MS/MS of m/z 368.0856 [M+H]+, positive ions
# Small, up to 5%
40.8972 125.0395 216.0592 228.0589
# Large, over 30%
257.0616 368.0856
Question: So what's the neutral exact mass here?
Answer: 367.0791
Question: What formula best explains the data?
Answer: C19H14FN3O2S
Question: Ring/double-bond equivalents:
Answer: 14
Question: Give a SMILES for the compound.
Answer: c1(-c2noc(COc3ccc(F)cc3)n2)cccc(-c2csc(C)n2)c1
Question: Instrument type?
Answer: Orbitrap ID-X
Question: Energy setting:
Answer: 20% (normalized)
